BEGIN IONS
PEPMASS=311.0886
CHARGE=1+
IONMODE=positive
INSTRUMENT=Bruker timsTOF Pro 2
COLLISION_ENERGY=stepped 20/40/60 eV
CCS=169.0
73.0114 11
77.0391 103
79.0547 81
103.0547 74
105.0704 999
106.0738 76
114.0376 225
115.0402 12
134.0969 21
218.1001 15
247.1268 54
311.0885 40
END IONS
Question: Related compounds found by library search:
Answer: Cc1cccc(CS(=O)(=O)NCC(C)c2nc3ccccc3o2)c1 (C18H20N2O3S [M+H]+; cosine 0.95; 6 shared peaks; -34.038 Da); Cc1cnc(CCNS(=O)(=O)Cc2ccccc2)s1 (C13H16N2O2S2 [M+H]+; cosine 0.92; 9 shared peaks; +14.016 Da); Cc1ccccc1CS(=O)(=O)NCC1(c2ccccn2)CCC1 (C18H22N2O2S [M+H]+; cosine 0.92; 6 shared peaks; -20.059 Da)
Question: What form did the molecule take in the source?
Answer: [M+H]+
Question: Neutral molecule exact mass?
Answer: 310.0810
Question: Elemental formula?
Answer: C14H18N2O2S2
Question: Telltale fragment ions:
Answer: 77.0391 = phenyl
Question: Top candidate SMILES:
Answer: Cc1cnc(CCNS(=O)(=O)Cc2ccccc2C)s1
